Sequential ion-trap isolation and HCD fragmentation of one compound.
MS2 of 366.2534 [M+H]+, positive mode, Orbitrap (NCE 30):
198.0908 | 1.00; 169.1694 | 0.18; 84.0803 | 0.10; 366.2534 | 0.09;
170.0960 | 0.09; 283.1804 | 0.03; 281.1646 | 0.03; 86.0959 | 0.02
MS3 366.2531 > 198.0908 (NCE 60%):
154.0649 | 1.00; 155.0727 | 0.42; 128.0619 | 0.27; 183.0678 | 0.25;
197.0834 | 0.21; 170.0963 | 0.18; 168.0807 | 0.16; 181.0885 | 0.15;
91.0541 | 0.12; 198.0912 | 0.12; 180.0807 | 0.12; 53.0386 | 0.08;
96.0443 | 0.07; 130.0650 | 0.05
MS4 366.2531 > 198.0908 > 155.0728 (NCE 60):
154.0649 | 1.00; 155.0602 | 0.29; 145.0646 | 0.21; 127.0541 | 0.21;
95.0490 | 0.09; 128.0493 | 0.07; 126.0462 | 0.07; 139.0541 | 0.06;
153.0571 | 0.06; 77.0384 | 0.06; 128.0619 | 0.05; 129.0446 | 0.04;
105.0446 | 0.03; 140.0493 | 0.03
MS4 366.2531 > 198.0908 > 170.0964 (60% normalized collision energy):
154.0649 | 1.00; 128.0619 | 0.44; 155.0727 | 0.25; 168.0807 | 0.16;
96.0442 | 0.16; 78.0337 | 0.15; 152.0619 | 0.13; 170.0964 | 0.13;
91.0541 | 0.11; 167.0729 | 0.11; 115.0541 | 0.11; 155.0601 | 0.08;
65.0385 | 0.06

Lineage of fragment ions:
C23H32N3O+ -(C10H20N2)-> C13H12NO+ -(C2H3O)-> C11H9N+
C23H32N3O+ -(C10H20N2)-> C13H12NO+ -(CO)-> C12H12N+
formula: C23H31N3O
smiles: Cc1ccc(-n2cccc2CC(=O)N2CCC(N3CCCCC3)CC2)cc1
name: 1-{[1,4'-BIPIPERIDIN]-1'-YL}-2-[1-(4-METHYLPHENYL)-1H-PYRROL-2-YL]ETHAN-1-ONE
